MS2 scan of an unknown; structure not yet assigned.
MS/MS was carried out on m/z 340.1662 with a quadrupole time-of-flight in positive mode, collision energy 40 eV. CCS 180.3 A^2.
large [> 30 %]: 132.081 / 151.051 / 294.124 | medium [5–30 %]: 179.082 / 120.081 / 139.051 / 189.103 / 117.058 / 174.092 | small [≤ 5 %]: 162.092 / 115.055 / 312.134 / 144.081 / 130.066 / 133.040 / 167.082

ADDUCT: [M+H]+
FORMULA: C19H21N3O3
SMILES: CCOC(=O)c1ccc(N2CCc3c(cccc3NC(C)=O)C2)nc1
